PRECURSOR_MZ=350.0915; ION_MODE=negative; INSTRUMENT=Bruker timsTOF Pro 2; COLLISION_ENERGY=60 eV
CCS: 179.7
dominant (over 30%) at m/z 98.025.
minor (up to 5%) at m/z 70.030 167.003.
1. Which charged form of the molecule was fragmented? [M-H]-
2. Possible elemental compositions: C16H18ClN3O4 (+0.5 ppm), C14H20ClF2N3OS (+1.2 ppm), C10H21F3N3O3PS (-1.6 ppm), C11H21ClF3N3O2S (-2.1 ppm); 96 CHNOPSFCl formulas within 10 ppm
3. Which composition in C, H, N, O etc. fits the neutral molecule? C16H18ClN3O4
4. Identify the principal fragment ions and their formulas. 167.003 C7H4ClN2O-, 98.025 C4H4NO2-
5. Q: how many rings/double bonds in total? 9
6. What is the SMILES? CCC(=O)Nc1ccc(Cl)c(NC(=O)CCN2C(=O)CCC2=O)c1
